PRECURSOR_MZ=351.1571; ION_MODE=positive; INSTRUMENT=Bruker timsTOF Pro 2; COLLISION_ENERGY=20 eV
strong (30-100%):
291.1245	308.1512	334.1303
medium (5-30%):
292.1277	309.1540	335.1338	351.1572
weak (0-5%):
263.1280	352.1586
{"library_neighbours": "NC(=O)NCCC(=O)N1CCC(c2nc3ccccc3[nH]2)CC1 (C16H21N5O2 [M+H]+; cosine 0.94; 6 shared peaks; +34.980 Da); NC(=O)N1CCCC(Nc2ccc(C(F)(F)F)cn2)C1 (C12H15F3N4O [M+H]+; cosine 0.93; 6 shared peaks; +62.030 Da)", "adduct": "[M+H]+", "formula": "C18H18N6O2", "groups": "amide; urea; benzene ring", "smiles": "Cc1nc(-c2cccc(NC(=O)c3ccc(CNC(N)=O)cc3)c2)n[nH]1"}
